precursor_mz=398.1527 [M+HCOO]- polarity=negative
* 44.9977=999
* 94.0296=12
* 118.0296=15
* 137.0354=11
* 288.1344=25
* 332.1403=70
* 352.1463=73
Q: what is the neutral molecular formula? C17H21F2N3O3. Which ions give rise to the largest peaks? 352.1463 C17H20F2N3O3-; 332.1403 C17H19FN3O3-. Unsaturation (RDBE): 8. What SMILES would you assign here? O=C(NC1CC1)C1CCCN(C(=O)c2cccc(OCC(F)F)n2)C1. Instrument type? Orbitrap ID-X, MSn scans merged into one pseudo-MS2. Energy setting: merged NCE 15/20/40/60.
